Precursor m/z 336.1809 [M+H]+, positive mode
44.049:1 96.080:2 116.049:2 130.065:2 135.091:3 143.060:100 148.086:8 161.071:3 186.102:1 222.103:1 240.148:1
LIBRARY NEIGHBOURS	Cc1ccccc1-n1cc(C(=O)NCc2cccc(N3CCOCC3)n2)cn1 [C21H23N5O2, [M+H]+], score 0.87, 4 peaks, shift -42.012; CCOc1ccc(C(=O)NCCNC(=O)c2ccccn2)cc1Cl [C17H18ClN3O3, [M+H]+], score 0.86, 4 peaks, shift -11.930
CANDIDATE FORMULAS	C16H27F2NO2S (+1.7 ppm), C19H21N5O (-2.9 ppm), C13H26ClF4N3 (-4.5 ppm), C16H30FNOS2 (-5.0 ppm); 14 CHNOPSFCl formulas within 5 ppm
FORMULA	C19H21N5O
FRAGMENTS	148.086 C8H10N3+, 143.060 C9H7N2+
SMILES	c1cnc(OCC2CCCN(Cc3ccc4nccnc4c3)C2)cn1
INSTRUMENT	Orbitrap ID-X
COLLISION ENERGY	60% (normalized)
